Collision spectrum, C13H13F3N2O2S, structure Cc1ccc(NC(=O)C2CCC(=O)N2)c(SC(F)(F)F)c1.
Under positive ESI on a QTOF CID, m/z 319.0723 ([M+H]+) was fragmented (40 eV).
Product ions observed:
84.0446	100	C4H6NO+
150.0376	5	C8H8NS+
168.0285	26
188.0353	6
188.0533	12	C11H10NS+
